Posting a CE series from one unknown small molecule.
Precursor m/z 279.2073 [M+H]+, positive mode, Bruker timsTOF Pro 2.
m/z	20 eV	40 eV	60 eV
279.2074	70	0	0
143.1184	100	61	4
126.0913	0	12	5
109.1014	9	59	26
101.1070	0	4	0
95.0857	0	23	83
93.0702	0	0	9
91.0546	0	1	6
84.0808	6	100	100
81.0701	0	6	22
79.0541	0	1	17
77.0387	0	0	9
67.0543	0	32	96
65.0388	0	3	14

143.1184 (C7H15N2O+) is most intense at low collision energy but is overtaken by 84.0808 (C5H10N+) at high collision energy.
- Fragment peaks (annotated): 143.1184 C7H15N2O+; 126.0913 C7H12NO+; 109.1014 C8H13+; 95.0857 C7H11+; 84.0808 C5H10N+; 81.0701 C6H9+; 79.0541 C6H7+; 67.0543 C5H7+
- Which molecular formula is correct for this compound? C16H26N2O2
- Proposed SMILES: CC(=O)NC1CCN(C(=O)CC2CC3CCC2C3)CC1
